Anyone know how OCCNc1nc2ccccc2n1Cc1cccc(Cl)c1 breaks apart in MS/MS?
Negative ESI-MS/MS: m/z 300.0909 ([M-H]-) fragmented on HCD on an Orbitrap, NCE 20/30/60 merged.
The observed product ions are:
High | 144.0565 [C8H6N3-] 300.0903 [C16H15ClN3O-]
Mid | 131.0489 [C7H5N3-] 256.0641 [C14H11ClN3-] 282.0796 [C16H13ClN3-]
Low | 117.0461 [C7H5N2-] 132.0564 [C7H6N3-] 145.0640 [C8H7N3-] 157.0639 [C9H7N3-] 188.0821 [C10H10N3O-] 298.0748
